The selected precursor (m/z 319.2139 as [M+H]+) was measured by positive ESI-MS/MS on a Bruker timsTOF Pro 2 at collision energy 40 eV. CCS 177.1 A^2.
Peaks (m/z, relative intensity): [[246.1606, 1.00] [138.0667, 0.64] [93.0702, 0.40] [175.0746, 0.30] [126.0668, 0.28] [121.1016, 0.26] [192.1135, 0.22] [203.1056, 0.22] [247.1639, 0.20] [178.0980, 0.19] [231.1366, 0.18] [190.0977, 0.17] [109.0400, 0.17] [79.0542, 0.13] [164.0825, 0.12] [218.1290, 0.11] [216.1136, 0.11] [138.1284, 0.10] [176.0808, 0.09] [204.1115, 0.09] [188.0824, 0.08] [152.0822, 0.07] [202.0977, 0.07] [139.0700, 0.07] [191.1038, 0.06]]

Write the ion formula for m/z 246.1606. C14H20N3O+. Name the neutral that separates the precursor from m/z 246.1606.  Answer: C3H7NO. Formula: C17H26N4O2. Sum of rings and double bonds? 7. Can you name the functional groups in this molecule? amide, methoxy, aniline nitrogen, piperidine, pyrimidine. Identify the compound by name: N-[2-(4-methoxypyrimidin-2-yl)-8,8-dimethyl-2-azabicyclo[4.2.0]octan-7-yl]propanamide. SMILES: CCC(=O)NC1C2CCCN(c3nccc(OC)n3)C2C1(C)C.
